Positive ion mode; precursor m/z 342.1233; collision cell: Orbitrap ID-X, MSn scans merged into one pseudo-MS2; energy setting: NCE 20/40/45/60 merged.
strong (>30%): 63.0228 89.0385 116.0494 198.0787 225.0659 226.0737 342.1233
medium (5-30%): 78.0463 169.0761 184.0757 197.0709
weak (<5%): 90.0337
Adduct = [M+H]+
Candidate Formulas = C14H25Cl2NO4 (-0.1 ppm), C21H15N3O2 (-1.2 ppm), C11H21FN3O6P (+2.4 ppm); 32 CHNOPSFCl formulas within 5 ppm
Formula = C21H15N3O2
Groups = lactam, nitrile, benzene ring, pyridine
Smiles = Cc1ccc2c(c1)N(Cc1ccc(C#N)cc1)C(=O)c1cccnc1O2
